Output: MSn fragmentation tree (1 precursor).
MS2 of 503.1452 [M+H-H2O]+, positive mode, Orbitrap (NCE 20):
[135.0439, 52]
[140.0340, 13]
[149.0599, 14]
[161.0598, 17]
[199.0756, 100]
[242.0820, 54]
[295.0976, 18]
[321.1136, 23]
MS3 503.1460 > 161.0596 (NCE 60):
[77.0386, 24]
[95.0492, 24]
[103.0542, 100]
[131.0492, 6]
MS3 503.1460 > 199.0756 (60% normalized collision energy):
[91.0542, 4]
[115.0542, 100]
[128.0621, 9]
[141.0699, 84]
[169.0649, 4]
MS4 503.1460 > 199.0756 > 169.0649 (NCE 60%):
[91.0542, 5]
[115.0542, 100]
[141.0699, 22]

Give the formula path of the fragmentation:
C27H23N2O8+ -(C17H14N2O6)-> C10H9O2+
C27H23N2O8+ -(C14H12N2O6)-> C13H11O2+ -(CH2O)-> C12H9O+
What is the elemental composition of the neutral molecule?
C27H24N2O9
Which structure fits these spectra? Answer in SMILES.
O=C(Oc1ccc([N+](=O)[O-])cc1)N1CCC(C(O)(c2ccc3c(c2)OCO3)c2ccc3c(c2)OCO3)CC1
